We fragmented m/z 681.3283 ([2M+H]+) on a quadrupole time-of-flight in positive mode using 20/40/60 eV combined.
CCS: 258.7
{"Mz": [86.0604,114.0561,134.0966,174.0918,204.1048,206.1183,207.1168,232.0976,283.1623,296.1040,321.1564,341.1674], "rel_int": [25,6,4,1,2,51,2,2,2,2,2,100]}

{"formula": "C17H22F2N2O3", "precursor_ion": "C34H45F4N4O6+", "rdbe": "7", "smiles": "CCN1C(=O)COC(C(=O)NCCC(C)(F)F)C1c1ccccc1"}
